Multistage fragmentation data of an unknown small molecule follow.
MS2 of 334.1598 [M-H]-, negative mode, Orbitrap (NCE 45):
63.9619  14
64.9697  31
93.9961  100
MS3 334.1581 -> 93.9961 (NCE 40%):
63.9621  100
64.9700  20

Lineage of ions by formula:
C17H24N3O2S- -(C16H20N2)-> CH4NO2S-
FORMULA: C17H25N3O2S
CLASS: Indoles
SMILES: CNS(=O)(=O)CCc1ccc2[nH]cc(C3CCN(C)CC3)c2c1
NAME: naratriptan
